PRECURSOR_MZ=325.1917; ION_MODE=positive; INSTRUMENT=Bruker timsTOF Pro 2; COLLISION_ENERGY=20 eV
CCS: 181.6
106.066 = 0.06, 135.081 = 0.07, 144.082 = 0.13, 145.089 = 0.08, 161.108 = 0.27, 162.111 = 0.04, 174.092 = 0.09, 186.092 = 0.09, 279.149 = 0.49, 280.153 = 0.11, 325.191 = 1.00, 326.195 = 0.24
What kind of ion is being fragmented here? [M+H]+. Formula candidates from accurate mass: C20H24N2O2 (+2.0 ppm), C10H25FN8OS (-3.6 ppm), C15H25ClN6 (+4.6 ppm), C16H30ClFO3 (-7.2 ppm); 27 CHNOPSFCl formulas within 10 ppm. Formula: C20H24N2O2. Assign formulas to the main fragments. 279.149 C18H19N2O+, 186.092 C12H12NO+, 174.092 C11H12NO+, 161.108 C10H13N2+, 145.089 C10H11N+, 144.082 C10H10N+, 135.081 C9H11O+, 106.066 C7H8N+. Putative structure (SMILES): c1cccc(C(OCC)C(=O)NC2CCN(c3ccccc3)C2)c1. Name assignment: 2-ethoxy-2-phenyl-N-(1-phenylpyrrolidin-3-yl)acetamide.
